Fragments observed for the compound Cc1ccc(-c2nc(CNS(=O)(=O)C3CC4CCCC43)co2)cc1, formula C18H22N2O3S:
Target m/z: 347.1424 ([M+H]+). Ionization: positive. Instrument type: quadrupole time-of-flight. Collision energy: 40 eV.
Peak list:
67.055, 36
91.055, 41
93.070, 29
95.086, 164
115.055, 88
117.070, 999
144.081, 188
172.076, 97
